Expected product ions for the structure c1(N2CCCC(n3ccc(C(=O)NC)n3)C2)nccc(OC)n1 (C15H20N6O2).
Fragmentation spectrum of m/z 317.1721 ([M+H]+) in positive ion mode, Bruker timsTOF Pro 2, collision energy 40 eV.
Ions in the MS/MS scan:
Strong, over 30%: 138.0668 [C6H8N3O+], 164.0826 [C8H10N3O+], 192.1139 [C10H14N3O+] | Medium, 5 to 30%: 109.0401 [C5H5N2O+], 150.0668 [C7H8N3O+] | Weak, up to 5%: 95.0605 [C5H7N2+], 108.0447, 123.0920 [C7H11N2+], 160.0871 [C9H10N3+], 177.0897
CCS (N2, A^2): 169.1
